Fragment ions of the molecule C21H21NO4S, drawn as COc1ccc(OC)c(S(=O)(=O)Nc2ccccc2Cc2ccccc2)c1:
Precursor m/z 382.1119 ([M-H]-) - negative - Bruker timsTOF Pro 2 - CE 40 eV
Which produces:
TALL, > 30 % | 288.1029; 270.0933; 201.0226; 137.0613
MEDIUM, 5–30 % | 382.1129; 182.0971; 138.0343; 138.0305; 121.0278; 107.0507
SHORT, ≤ 5 % | 352.0730; 352.0634; 287.0958; 210.0587; 123.0103
CCS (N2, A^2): 186.8
